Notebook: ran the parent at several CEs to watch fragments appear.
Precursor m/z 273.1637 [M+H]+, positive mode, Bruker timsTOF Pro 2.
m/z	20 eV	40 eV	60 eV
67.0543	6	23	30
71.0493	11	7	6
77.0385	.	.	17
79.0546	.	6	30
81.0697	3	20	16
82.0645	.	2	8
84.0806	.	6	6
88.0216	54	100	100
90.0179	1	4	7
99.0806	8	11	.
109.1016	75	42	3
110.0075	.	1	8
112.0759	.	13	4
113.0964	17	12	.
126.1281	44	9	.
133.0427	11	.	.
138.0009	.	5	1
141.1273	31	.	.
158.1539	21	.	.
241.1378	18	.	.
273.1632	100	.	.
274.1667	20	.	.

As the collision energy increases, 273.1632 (C13H25N2O2S+) gives way to 88.0216 (C3H6NS+) as the dominant ion.
FRAGMENTS: 241.1378 C12H21N2OS+, 158.1539 C9H20NO+, 141.1273 C9H17O+, 133.0427 C4H9N2OS+, 126.1281 C8H16N+, 113.0964 C7H13O+, 112.0759 C6H10NO+, 109.1016 C8H13+
FORMULA: C13H24N2O2S
SMILES: C1NC(C(=O)NC2CC(OC)C2(CC)CC)CS1
NAME: (4S)-N-(2,2-diethyl-3-methoxycyclobutyl)-1,3-thiazolidine-4-carboxamide
